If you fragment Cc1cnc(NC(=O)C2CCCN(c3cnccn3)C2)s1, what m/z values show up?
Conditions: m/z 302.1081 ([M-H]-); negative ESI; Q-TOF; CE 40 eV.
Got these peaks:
S [above 30% of base peak]	230.106
M [5-30%]	94.041 [C4H4N3-] / 113.018 [C4H5N2S-] / 120.057 [C6H6N3-]
W [below 5%]	112.012 [C4H4N2S-]
